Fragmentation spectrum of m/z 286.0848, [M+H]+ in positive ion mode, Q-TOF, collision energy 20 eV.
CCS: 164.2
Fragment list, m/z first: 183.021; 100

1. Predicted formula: C13H16ClNO4
2. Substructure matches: carboxylic acid, tertiary amine, benzene ring, aryl chloride
3. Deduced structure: C(c1cc(Cl)c2c(c1)OCCO2)N(C)C(C)C(=O)O
